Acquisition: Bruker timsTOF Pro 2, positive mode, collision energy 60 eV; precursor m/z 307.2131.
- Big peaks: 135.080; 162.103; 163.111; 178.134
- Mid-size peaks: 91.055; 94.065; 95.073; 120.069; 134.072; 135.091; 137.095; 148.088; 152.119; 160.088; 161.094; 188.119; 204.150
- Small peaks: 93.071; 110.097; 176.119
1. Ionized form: [M+H]+
2. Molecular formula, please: C16H26N4O2
3. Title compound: 2-hydroxy-2-methyl-1-{4-[4-methyl-6-(propan-2-yl)pyrimidin-2-yl]piperazin-1-yl}propan-1-one
4. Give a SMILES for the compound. c1(N2CCN(C(=O)C(C)(C)O)CC2)nc(C)cc(C(C)C)n1
